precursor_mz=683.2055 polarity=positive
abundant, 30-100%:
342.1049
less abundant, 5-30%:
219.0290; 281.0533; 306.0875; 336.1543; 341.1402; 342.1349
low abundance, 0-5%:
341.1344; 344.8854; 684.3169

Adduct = [2M+H]+
Neutral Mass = 341.0987
Formula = C15H14F3N3O3
Fragments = 281.0533 C13H8F3N2O2+
Rdbe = 9
Smiles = COc1ccc(OC(F)(F)F)c(C(=O)N2CCCc3n[nH]cc32)c1
Name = 4-[5-methoxy-2-(trifluoromethoxy)benzoyl]-2H,4H,5H,6H,7H-pyrazolo[4,3-b]pyridine
Instrument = Bruker timsTOF Pro 2
Collision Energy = 20/40/60 eV combined
Ccs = 248.7
